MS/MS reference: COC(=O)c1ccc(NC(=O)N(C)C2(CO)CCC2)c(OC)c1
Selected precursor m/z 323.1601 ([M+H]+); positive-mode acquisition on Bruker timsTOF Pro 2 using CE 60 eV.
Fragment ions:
#m/z (Th)	I	annotation
167.058	30
162.020	16	C8H4NO3+
146.060	17
136.040	100	C7H6NO2+
101.039	38
98.097	19	C6H12N+
67.054	18	C5H7+
Ion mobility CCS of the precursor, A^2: 179.2
